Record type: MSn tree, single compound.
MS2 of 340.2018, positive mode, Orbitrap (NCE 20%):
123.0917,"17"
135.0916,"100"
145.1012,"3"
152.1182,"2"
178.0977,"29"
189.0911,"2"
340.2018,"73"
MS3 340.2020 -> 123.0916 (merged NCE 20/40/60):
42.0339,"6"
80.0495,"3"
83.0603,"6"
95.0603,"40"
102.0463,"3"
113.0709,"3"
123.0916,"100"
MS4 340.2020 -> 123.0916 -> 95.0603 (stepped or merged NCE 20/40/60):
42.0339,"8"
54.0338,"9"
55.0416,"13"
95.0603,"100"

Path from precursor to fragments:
C20H26N3O2+ -(C13H15NO2)-> C7H11N2+ -(C2H4)-> C5H7N2+
1. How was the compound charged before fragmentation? [M+H]+
2. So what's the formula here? C20H25N3O2
3. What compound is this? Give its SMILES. C1COC(c2ccccc2)C(C(=O)NCc2cc(C3CC3)nn2C)C1
